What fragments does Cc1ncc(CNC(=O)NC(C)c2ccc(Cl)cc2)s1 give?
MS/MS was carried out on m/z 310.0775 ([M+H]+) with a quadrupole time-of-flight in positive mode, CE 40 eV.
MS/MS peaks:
88.0219 49
100.0220 79
103.0546 54
112.0218 144
113.0294 143
139.0313 127
155.0277 999
Ion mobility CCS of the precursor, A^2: 169.3
